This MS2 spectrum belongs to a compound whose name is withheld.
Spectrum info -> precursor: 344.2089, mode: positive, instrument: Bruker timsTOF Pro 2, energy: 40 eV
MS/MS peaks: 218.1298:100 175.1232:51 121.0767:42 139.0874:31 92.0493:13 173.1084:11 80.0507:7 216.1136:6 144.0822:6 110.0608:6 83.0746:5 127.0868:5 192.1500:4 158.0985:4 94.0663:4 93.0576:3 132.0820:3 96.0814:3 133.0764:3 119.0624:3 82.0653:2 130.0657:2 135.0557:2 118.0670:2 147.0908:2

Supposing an [M+H]+ ion, M works out to 344.2089 - 1.0073 = 343.2016 Da.
Even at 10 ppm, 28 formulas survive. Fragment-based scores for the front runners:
C9H27FN9O2P +2.0 ppm, 66%
C18H25N5O2 +2.3 ppm, 99%
C13H26ClN9 +4.8 ppm, 90%
C13H23F2N9 -8.2 ppm, 100%
C16H24F3N5 +9.4 ppm, 100%
Tie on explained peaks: C18H25N5O2 vs C13H23F2N9. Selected C18H25N5O2 at +2.3 ppm, RDBE 9.
How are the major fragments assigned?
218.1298 C12H16N3O+, loss of C6H10N2O
175.1232 C11H15N2+, loss of C7H11N3O2
139.0874 C7H11N2O+, loss of C11H15N3O
121.0767 C7H9N2+, loss of C11H17N3O2
92.0493 C6H6N+, loss of C12H20N4O2
Possible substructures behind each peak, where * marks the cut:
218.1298 *C(=O)NC1CCN(Cc2ccccn2)CC1
175.1232 *C1CCN(Cc2ccccn2)CC1
139.0874 *CN1CCC(NC(*)=O)CC1
92.0493 *Cc1ccccn1
Top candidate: 3-[(3,5-dimethyl-1,2-oxazol-4-yl)methyl]-1-{1-[(pyridin-2-yl)methyl]piperidin-4-yl}urea, C18H25N5O2, SMILES N(Cc1c(C)noc1C)C(=O)NC1CCN(Cc2ccccn2)CC1
